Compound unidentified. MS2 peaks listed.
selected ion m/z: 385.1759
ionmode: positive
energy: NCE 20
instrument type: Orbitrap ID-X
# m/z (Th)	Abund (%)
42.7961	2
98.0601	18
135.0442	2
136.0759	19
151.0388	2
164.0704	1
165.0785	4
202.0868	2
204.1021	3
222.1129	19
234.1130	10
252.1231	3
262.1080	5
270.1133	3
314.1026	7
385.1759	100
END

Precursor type [M+H]+; M(neutral) = 385.1759 - 1.0073 = 384.1686 Da.
Candidates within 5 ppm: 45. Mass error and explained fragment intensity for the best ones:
C21H24N2O5 +0.3 ppm, 98%
C19H26F2N2O2S +0.8 ppm, 95%
C14H24N8O3S -1.5 ppm, 95%
We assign C21H24N2O5, which fits the MS/MS peaks best (+0.3 ppm; RDBE = 11).
What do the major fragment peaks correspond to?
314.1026 C17H16NO5+, loss of pyrrolidine (C4H9N)
262.1080 C14H16NO4+, loss of C7H9NO
234.1130 C13H16NO3+, loss of C8H9NO2
222.1129 C12H16NO3+, loss of C9H9NO2
165.0785 C9H11NO2+, loss of C12H14NO3
136.0759 C8H10NO+, loss of C13H15NO4
98.0601 C5H8NO+, loss of C16H17NO4
This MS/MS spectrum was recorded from c1cc(NC(=O)COc2ccc(C(=O)N3CCCC3)cc2OC)ccc1OC, which has the formula C21H24N2O5.
